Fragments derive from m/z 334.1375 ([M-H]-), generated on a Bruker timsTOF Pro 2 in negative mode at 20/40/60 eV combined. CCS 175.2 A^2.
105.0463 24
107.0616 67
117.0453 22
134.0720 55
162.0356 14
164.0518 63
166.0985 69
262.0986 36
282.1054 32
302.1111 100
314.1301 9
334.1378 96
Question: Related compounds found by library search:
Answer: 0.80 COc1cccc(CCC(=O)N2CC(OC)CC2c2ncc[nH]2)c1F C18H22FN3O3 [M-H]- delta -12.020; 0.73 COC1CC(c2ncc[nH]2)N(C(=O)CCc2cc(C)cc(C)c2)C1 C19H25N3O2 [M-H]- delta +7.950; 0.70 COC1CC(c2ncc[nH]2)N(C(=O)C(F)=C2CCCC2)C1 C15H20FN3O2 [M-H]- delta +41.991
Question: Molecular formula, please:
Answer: C17H19F2N3O2
Question: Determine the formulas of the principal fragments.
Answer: 302.1111 C16H14F2N3O-; 166.0985 C8H12N3O-; 164.0518 C9H7FNO-; 134.0720 C7H8N3-; 107.0616 C6H7N2-
Question: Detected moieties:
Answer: amide; methoxy; benzene ring; pyrrolidine; imidazole; aryl fluoride
Question: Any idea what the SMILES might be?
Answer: COC1CC(c2ncc[nH]2)N(C(=O)CCc2cccc(F)c2F)C1
